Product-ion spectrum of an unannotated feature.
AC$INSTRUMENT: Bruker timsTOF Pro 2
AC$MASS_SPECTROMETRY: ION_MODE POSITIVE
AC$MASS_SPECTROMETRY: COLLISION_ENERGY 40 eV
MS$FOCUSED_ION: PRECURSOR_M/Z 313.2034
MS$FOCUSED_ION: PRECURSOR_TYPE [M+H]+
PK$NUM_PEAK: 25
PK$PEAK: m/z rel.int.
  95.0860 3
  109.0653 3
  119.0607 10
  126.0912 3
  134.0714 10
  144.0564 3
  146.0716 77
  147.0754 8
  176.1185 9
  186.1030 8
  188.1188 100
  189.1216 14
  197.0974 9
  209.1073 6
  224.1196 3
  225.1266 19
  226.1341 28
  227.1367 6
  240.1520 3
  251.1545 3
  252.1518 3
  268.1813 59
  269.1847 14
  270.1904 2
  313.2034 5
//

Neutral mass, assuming [M+H]+: 313.2034 - 1.0073 = 312.1961 Da.
Candidates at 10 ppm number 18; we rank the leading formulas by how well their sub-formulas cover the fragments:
C18H24N4O +3.6 ppm, 89%
C11H21FN10 +8.5 ppm, 66%
C8H22F2N10O +4.8 ppm, 65%
C10H28N6O3S +5.6 ppm, 34%
Only C18H24N4O explains m/z 268.1813, assigning it to C17H22N3+; C11H21FN10 does not.
Fragment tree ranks C18H24N4O first (+3.6 ppm, RDBE 9).
Given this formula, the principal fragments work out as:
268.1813 C17H22N3+, loss of formamide (or NH3 + CO) (CH3NO)
226.1341 C14H16N3+, loss of C4H9NO
188.1188 C11H14N3+, loss of C7H11NO
176.1185 C10H14N3+, loss of C8H11NO
146.0716 C8H8N3+, loss of C10H17NO
134.0714 C7H8N3+, loss of C11H17NO
119.0607 C7H7N2+, loss of C11H18N2O
Fragments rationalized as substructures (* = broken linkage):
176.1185 *Nc1nc2ccccc2n1CCC
146.0716 *Cn1c(N*)nc2ccccc21
134.0714 *Nc1nc2ccccc2n1*
119.0607 *c1nc2ccccc2n1*
The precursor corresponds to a C18H24N4O species with structure C1CCC2(C1)CNC2C(=O)Nc1nc2ccccc2n1CCC.
Any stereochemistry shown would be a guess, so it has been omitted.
